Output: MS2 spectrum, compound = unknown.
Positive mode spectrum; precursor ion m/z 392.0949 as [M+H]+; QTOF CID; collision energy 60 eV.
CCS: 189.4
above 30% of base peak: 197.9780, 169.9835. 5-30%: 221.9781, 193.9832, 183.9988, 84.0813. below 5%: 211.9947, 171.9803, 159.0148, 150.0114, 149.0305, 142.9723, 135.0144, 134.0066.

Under [M+H]+, neutral M equals 392.0949 - 1.0073 = 391.0876 Da.
Entry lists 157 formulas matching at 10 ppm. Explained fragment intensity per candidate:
C12H15F2N7O4S +0.5 ppm, 100%
C17H18ClN5O2S +1.7 ppm, 100%
C15H17N7O2S2 -2.3 ppm, 100%
C17H18ClN5O2S and C15H17N7O2S2 explain the fragments about equally well. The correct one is C17H18ClN5O2S (+1.7 ppm, RDBE 11).
Observed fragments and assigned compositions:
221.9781 C10H5ClNOS+, loss of C7H14N4O
197.9780 C8H5ClNOS+, loss of C9H14N4O
193.9832 C9H5ClNS+, loss of C8H14N4O2
183.9988 C8H7ClNS+, loss of C9H12N4O2
169.9835 C7H5ClNS+, loss of C10H14N4O2
134.0066 C7H4NS+, loss of C10H15ClN4O2
84.0813 C5H10N+, loss of C12H9ClN4O2S; tetrahydropyridinium (piperidine type)
Fragment-to-structure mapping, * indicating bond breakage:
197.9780 *C1Sc2ccc(Cl)cc2NC1=O
84.0813 *C1CCN(*)CC1
Our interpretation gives 6-chloro-2-{2-oxo-2-[4-(1H-1,2,4-triazol-1-yl)piperidin-1-yl]ethyl}-3,4-dihydro-2H-1,4-benzothiazin-3-one (C17H18ClN5O2S): O=C1Nc2cc(Cl)ccc2SC1CC(=O)N1CCC(n2cncn2)CC1
Mirror-image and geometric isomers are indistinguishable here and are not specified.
